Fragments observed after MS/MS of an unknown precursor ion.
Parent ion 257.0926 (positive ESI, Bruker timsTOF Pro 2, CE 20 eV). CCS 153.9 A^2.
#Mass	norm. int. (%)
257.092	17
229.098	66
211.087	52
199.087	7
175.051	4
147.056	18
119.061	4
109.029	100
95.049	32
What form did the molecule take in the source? [M+H]+
Q: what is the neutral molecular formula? C14H12N2O3
Compound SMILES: Cc1ccoc1C(=O)N1CC(=O)Nc2ccccc21
